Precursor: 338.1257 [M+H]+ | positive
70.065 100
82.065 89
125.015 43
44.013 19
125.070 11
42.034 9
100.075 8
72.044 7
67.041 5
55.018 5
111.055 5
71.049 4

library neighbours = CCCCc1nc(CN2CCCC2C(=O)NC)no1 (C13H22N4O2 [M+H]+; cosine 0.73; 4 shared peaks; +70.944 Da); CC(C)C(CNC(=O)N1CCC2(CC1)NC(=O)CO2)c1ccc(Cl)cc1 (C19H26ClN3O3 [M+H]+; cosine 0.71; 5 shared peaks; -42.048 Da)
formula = C16H20ClN3O3
groups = lactam, urea, benzene ring, piperidine, aryl chloride
smiles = CC1OC2(CCN(C(=O)NCc3ccccc3Cl)CC2)NC1=O
instrument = Orbitrap ID-X
collision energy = NCE 60%
